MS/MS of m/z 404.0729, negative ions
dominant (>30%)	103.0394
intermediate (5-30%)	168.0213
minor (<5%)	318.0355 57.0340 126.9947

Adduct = [M-H]-
Neutral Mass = 405.0802
Formula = C20H20ClNO4S
Groups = amide, alcohol, benzene ring, furan, thiophene, aryl chloride
Smiles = CC(C)(Oc1ccc(Cl)cc1)C(=O)NCC(O)c1ccc(-c2ccsc2)o1
Instrument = Orbitrap ID-X
Collision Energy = 20% (normalized)
